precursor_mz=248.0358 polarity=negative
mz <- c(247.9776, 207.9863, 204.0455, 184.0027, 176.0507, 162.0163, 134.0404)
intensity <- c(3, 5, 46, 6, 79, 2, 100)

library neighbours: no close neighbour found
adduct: [M-H]-
formula: C12H8FNO4
precursor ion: C12H7FNO4-
neutral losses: CO2 (carbon dioxide) to 204.0455
smiles: O=C(O)c1coc(C(=O)Nc2cccc(F)c2)c1
instrument: Orbitrap ID-X
collision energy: NCE 20%
